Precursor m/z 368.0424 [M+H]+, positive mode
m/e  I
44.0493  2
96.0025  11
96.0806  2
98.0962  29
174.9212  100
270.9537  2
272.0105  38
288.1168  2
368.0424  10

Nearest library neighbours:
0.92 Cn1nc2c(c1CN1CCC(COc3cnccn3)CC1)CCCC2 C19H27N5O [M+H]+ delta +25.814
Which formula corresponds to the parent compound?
C15H18BrN3OS
Proposed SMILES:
Brc1ccc(CN2CCCC(COc3ncccn3)C2)s1
Which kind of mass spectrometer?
Orbitrap ID-X
Which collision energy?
NCE 20/30/60 merged
